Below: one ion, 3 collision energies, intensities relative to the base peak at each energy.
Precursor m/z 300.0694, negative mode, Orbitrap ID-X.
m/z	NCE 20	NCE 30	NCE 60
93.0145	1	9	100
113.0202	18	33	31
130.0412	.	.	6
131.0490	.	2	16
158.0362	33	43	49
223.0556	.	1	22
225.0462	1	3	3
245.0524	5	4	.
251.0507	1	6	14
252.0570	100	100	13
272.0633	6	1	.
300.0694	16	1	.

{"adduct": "[M-H]-", "fragments": "113.0202 C6H3F2-, 93.0145 C6H2F-", "formula": "C14H9F2N5O", "smiles": "c1(C(=O)Nc2ccc(-n3cnnn3)cc2)ccc(F)cc1F"}
